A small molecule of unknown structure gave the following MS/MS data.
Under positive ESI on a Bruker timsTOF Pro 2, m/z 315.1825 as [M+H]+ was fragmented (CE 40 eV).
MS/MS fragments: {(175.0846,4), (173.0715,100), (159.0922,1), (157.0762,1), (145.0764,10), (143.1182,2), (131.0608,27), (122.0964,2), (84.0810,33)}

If [M+H]+ is correct, the neutral compound is 315.1825 - 1.0073 = 314.1752 Da.
Against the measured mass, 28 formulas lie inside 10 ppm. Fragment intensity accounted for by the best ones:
C9H24ClFN8O +2.1 ppm, 76%
C8H24FN8O2P +2.7 ppm, 82%
C17H22N4O2 +3.0 ppm, 97%
C12H20F2N8 -8.5 ppm, 41%
Since C17H22N4O2 explains more fragment intensity than any rival, it was chosen (+3.0 ppm, RDBE 9).
Explained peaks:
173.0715 C10H9N2O+, loss of C7H14N2O
145.0764 C9H9N2+, loss of C8H14N2O2
131.0608 C8H7N2+, loss of C9H16N2O2
84.0810 C5H10N+, loss of C12H13N3O2; tetrahydropyridinium (piperidine type)
Fragments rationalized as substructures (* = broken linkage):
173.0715 *C(=O)CCc1nc2ccccc2[nH]1
145.0764 *CCc1nc2ccccc2[nH]1
131.0608 *Cc1nc2ccccc2[nH]1
84.0810 *C1CCCCN1*
Our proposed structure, CNC(=O)C1CCCCN1C(=O)CCc1nc2ccccc2[nH]1, matches the formula C17H22N4O2.
